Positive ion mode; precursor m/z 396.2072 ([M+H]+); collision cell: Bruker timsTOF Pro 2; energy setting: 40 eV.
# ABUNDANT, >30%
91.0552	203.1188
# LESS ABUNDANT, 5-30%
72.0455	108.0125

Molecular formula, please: C18H29N5O3S. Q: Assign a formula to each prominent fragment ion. 203.1188 C12H15N2O+; 108.0125 C2H6NO2S+; 91.0552 C7H7+; 72.0455 C3H6NO+. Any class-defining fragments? 91.0552 = benzyl/tropylium. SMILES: C1CN(C(=O)N2CCN(S(=O)(=O)N(C)C)CC2)CCN1Cc1ccccc1.
